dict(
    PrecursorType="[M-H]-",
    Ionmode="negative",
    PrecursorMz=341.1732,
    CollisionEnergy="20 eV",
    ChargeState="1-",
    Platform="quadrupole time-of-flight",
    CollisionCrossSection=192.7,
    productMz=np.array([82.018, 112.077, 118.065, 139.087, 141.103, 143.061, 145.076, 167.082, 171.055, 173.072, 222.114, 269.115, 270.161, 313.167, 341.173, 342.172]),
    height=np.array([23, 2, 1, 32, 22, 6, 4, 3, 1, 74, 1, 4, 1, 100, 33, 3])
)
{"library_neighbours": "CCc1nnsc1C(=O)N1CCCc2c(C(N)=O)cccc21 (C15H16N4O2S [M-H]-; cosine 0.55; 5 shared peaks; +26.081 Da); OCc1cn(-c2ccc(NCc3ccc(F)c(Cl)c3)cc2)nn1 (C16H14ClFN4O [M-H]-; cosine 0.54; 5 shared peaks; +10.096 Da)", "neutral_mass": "342.1804", "formula": "C17H22N6O2", "precursor_ion": "C17H21N6O2-", "smiles": "n1nn(Cc2ccccc2)cc1NC(=O)N1CCNC(=O)C1C(C)C", "name": "N-(1-benzyl-1H-1,2,3-triazol-4-yl)-3-oxo-2-(propan-2-yl)piperazine-1-carboxamide"}
